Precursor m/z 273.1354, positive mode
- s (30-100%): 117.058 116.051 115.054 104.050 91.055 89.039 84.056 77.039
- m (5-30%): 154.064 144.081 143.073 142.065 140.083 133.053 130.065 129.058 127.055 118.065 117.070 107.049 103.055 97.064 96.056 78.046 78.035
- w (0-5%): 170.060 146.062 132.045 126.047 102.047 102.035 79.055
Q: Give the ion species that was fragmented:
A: [M+H]+
Q: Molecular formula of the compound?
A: C14H16N4O2
Q: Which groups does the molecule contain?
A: alcohol, benzene ring, indole
Q: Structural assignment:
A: Cc1cn(CC(O)COc2cccc3[nH]ccc23)nn1
Q: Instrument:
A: Bruker timsTOF Pro 2
Q: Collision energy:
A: 60 eV
Q: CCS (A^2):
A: 161.7
